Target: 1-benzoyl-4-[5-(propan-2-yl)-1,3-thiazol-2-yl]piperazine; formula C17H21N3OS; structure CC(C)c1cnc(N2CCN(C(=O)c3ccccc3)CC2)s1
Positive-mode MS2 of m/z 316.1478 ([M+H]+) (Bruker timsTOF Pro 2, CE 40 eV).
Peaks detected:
77.0387[32.8] | 105.0341[100.0].
